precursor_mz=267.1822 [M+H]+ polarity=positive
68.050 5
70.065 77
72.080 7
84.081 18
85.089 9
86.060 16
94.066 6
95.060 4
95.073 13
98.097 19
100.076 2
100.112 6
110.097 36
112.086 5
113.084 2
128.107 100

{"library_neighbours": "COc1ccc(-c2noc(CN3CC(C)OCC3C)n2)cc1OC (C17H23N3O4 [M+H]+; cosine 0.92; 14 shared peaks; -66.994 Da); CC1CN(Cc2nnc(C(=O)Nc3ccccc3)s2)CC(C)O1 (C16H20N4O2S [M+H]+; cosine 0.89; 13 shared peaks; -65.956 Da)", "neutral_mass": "266.1743", "formula": "C13H22N4O2", "fragments": "128.107 C7H14NO+, 110.097 C7H12N+, 98.097 C6H12N+, 95.073 C6H9N+, 86.060 C4H8NO+, 85.089 C5H11N+, 84.081 C5H10N+, 70.065 C4H8N+", "smiles": "Cc1cc(NC(=O)CN2CC(C)OCC2C)n(C)n1", "name": "N-(1,3-dimethyl-1H-pyrazol-5-yl)-2-(2,5-dimethylmorpholin-4-yl)acetamide", "instrument": "Bruker timsTOF Pro 2", "collision_energy": "60 eV", "ccs": "165.6"}
